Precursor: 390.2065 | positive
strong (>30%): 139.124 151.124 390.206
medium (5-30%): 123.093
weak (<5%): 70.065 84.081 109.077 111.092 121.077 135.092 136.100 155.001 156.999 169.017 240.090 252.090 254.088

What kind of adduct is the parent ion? [M+H]+. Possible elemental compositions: C20H28ClN5O (+2.5 ppm), C15H34ClFN3O3P (-4.7 ppm), C19H33FNO2PS (+9.9 ppm); 70 CHNOPSFCl formulas within 10 ppm. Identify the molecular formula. C20H28ClN5O. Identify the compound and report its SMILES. c1(CNc2ncc(C(=O)N3CCCCC3)cc2Cl)c(CC)nn(C)c1CC. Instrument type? Bruker timsTOF Pro 2. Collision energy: stepped 20/40/60 eV. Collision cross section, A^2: 204.8.
